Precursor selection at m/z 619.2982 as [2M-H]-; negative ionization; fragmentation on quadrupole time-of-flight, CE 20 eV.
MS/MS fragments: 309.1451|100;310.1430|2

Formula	C15H22N2O5
